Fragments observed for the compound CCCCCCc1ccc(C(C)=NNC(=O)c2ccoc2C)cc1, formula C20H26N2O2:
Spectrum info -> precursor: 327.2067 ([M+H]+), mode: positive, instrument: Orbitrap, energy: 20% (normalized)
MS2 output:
109.028|4[C6H5O2+] 202.159|46[C14H20N+] 245.165|2[C15H21N2O+] 327.206|100[C20H27N2O2+]
